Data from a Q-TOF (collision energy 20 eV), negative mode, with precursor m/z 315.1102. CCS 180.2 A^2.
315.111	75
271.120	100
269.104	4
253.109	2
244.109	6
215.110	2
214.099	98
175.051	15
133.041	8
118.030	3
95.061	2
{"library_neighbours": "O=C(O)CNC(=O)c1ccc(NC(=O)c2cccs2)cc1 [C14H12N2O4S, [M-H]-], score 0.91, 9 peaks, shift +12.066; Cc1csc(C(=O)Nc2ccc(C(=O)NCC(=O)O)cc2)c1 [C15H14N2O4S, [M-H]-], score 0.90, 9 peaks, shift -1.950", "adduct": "[M-H]-", "formula": "C15H16N4O4", "fragments": "271.120 C14H15N4O2-, 244.109 C13H14N3O2-, 214.099 C12H12N3O-, 175.051 C9H7N2O2-, 133.041 C7H5N2O-", "smiles": "Cc1cc(C(=O)Nc2ccc(C(=O)NCC(=O)O)cc2)n(C)n1"}
